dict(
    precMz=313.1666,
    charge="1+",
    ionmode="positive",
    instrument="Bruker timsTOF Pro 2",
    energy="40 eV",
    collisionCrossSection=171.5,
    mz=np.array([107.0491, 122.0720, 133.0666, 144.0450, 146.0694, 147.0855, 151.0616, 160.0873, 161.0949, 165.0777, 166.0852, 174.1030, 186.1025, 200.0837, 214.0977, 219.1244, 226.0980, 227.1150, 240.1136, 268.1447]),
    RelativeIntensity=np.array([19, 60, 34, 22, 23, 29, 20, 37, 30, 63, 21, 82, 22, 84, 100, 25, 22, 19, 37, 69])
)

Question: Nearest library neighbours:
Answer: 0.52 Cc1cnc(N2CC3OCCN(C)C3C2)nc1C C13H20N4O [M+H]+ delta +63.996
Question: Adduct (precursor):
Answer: [M+H]+
Question: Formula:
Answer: C17H20N4O2
Question: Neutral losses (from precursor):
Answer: CH3NO (formamide (or NH3 + CO)) to 268.1447
Question: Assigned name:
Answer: 6-[3-(phenoxymethyl)piperidin-1-yl]pyrazine-2-carboxamide
Question: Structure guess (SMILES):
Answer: NC(=O)c1cncc(N2CCCC(COc3ccccc3)C2)n1
